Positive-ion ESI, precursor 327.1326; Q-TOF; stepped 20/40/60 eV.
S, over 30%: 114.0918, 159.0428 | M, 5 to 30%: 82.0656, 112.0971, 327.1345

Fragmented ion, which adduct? [M+H-CH3OH]+
Which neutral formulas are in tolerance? C20H23FN2OS (+0.1 ppm), C17H21F3N2O3 (+3.1 ppm), C14H25F3N2O3S (-6.3 ppm), C20H18N6O (-7.5 ppm); 73 CHNOPSFCl formulas within 10 ppm
Elemental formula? C17H21F3N2O3
What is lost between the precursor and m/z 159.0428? C8H12N2O2
Report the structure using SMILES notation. CNC(=O)C1(COC)CCCN1C(=O)Cc1ccccc1C(F)(F)F
